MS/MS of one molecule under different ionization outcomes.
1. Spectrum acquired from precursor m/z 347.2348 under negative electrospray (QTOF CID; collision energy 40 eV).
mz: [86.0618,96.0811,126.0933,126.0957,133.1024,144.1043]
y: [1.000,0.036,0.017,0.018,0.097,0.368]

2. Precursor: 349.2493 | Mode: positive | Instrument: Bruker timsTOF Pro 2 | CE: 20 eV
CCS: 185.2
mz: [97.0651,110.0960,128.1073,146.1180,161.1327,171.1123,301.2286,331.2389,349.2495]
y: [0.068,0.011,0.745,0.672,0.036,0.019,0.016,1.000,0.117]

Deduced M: 348.2421 from 347.2348 as [M-H]-, 348.2420 from 349.2493 as [M+H]+.
formula	C20H32N2O3
fragments	from the [M-H]- precursor, 144.1043 C7H14NO2-, 133.1024 C10H13-, 96.0811 C6H10N-, 86.0618 C4H8NO-
smiles	CC(Cc1ccc(C(C)C)cc1)NC(=O)N(C)CC1(O)CCOCC1
